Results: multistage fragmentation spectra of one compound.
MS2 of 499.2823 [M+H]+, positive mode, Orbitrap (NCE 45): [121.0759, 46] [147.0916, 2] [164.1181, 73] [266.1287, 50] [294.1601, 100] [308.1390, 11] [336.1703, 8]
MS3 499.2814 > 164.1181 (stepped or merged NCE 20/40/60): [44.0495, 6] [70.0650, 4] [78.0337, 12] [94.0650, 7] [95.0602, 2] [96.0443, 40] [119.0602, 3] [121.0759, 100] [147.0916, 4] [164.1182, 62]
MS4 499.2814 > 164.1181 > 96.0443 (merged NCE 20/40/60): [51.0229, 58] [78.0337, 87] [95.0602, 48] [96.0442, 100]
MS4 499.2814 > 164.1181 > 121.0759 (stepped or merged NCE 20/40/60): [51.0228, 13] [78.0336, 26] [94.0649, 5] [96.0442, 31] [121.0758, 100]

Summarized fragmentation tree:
C29H35N6O2+ -(C20H21N3O2)-> C9H14N3+ -(C2H5N)-> C7H9N2+
{"formula": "C29H34N6O2", "smiles": "CCOc1nc2c(c(C)nn2-c2cccc(C)c2)c(C)c1CCC(=O)N1CCN(c2ccccn2)CC1"}
